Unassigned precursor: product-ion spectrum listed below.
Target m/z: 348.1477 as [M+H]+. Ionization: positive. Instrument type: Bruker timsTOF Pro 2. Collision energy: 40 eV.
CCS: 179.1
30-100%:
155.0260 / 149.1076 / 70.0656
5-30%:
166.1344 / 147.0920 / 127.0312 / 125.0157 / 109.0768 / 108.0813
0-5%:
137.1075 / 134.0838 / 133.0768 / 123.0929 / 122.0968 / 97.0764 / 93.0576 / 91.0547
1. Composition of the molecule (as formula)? C18H22ClN3O2
2. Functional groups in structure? amide; methoxy; benzene ring; pyrrolidine; pyrazole; aryl chloride
3. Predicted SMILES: COc1cccc(Cl)c1CC(=O)N1CCCC1c1cnn(C)c1C
